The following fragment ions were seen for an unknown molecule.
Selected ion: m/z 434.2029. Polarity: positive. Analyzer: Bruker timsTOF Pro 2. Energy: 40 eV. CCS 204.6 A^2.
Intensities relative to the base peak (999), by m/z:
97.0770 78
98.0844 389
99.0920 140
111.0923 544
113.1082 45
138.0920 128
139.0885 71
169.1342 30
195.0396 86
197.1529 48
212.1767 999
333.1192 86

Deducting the [M+H]+ adduct from the precursor gives 434.2029 - 1.0073 = 433.1956 Da.
Of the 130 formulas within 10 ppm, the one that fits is C21H28FN5O2S (+2.0 ppm, RDBE 10).
Diagnostic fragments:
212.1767 C11H22N3O+, loss of C10H7FN2OS
195.0396 C9H8FN2S+, loss of C12H21N3O2
111.0923 C6H11N2+, loss of C15H18FN3O2S
99.0920 C5H11N2+, loss of C16H18FN3O2S
98.0844 C5H10N2+, loss of C16H19FN3O2S
Solution: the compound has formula C21H28FN5O2S and SMILES CC(C)CNC(=O)CN1CCN(CC(=O)Nc2nc(-c3ccc(F)cc3)cs2)CC1.
